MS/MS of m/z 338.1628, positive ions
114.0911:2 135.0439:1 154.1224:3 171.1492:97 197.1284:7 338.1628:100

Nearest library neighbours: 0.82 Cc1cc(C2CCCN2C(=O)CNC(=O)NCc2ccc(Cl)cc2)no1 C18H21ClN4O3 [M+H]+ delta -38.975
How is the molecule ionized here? [M+H]+
Formula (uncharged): C17H24ClN3O2
Proposed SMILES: O=C(NCc1ccc(Cl)cc1)NC1CCN(C2CCOCC2)C1
Which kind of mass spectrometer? Orbitrap ID-X
Energy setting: 20% (normalized)
